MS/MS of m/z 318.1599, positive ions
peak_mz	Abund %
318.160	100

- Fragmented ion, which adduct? [M+H]+
- State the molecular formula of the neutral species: C20H19N3O
- Give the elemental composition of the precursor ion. C20H20N3O+
- Degree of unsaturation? 13
- Which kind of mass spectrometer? Orbitrap ID-X
- CE: NCE 20%
